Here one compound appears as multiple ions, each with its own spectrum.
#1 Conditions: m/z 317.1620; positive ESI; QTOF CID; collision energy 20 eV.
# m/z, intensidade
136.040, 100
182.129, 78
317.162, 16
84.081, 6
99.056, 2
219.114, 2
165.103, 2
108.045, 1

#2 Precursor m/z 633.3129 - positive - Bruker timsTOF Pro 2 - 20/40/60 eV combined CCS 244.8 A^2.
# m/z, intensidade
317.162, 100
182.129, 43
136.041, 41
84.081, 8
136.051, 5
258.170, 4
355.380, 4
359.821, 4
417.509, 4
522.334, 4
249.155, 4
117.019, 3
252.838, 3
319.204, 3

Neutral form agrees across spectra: 316.1547 from 317.1620 as [M+H]+, 316.1528 from 633.3129 as [2M+H]+.
Question: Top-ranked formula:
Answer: C16H20N4O3
Question: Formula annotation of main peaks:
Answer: from the [M+H]+ precursor, 182.129 C9H16N3O+; 136.040 C7H6NO2+; 84.081 C5H10N+
Question: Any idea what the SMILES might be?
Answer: Cc1nc(O)ccc1C(=O)NC1CCCC1Oc1cnn(C)c1
